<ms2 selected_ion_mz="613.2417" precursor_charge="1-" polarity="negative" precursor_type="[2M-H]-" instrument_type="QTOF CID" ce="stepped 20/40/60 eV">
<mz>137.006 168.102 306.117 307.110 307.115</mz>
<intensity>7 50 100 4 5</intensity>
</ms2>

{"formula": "C16H21NO3S", "smiles": "O=C(O)C1CC2CCCCC2N1C(=O)CCc1ccsc1"}
